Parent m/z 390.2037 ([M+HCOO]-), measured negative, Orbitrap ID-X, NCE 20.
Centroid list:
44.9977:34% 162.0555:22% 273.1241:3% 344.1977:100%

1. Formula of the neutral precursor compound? C19H27N3O3
2. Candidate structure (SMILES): C(=O)(NCCc1cccc(O)c1)N1CCC(C(=O)N2CCCC2)CC1
